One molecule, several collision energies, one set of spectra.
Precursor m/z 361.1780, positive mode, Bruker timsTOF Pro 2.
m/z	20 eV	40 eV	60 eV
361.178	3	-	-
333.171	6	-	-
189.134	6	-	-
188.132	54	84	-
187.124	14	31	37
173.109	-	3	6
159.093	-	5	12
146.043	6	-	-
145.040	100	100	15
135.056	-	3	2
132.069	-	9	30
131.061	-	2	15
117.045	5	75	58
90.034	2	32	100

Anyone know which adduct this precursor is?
[M+H]+
Q: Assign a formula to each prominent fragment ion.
188.132 C12H16N2+, 187.124 C12H15N2+, 159.093 C10H11N2+, 132.069 C8H8N2+, 131.061 C8H7N2+, 90.034 C6H4N+
Formula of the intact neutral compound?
C20H20N6O
What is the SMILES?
O=C(c1cccc(-n2cnnn2)c1)N1CC2CCCCN2c2ccccc21
Q: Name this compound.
1-(3-{5H,6H,6aH,7H,8H,9H,10H-pyrido[1,2-a]quinoxaline-5-carbonyl}phenyl)-1H-1,2,3,4-tetrazole
